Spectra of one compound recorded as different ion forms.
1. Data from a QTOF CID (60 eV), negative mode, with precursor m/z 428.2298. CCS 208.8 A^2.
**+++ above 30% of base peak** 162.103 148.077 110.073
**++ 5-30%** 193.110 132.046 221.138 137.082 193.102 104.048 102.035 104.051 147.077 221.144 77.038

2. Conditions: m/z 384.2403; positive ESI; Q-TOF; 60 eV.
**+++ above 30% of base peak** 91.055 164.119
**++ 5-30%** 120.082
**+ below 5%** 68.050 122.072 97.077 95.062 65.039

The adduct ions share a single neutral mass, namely 383.2316 from 428.2298 as [M+HCOO]-, 383.2330 from 384.2403 as [M+H]+.
formula	C21H29N5O2
fragments	from the [M+H]+ precursor, 164.119 C9H14N3+, 122.072 C6H8N3+, 120.082 C8H10N+, 91.055 C7H7+, 68.050 C4H6N+
smiles	CC(=O)N(CCC(=O)NC1CCCn2nc(C(C)C)nc21)Cc1ccccc1
name	3-(N-benzylacetamido)-N-[2-(propan-2-yl)-5H,6H,7H,8H-[1,2,4]triazolo[1,5-a]pyridin-8-yl]propanamide
